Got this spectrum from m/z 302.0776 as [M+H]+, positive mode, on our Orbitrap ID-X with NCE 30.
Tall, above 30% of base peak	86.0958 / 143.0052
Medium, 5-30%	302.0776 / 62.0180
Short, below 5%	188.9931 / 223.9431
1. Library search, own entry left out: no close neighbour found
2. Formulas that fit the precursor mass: C14H17ClFNOS (-0.1 ppm), C8H17Cl2N5O3 (-1.7 ppm), C15H7N7O (-2.9 ppm); 23 CHNOPSFCl formulas within 5 ppm
3. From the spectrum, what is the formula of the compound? C14H17ClFNOS
4. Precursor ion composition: C14H18ClFNOS+
5. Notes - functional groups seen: amide, thioether, benzene ring, piperidine, aryl fluoride, aryl chloride
6. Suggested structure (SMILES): O=C(CSCc1c(F)cccc1Cl)N1CCCCC1
